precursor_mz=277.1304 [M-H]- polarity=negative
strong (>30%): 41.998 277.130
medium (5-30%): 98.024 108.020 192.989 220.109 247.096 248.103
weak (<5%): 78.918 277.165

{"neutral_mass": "278.1379", "candidate_formulas": "C13H18N4O3 (-0.8 ppm), C8H19ClN8O (+2.3 ppm), C8H18F4N4O2 (+3.9 ppm); 7 CHNOPSFCl formulas within 5 ppm", "formula": "C13H18N4O3", "fragments": "248.103 C12H14N3O3-; 220.109 C11H14N3O2-; 108.020 C4H2N3O-; 98.024 C4H4NO2-; 41.998 CNO-", "diagnostic_ions": "41.998 = cyanate", "rdbe": "7", "smiles": "O=C1CC(C(=O)Nc2cnn(CC3CCCO3)c2)CN1", "instrument": "Orbitrap ID-X", "collision_energy": "merged NCE 20/30/45/60"}
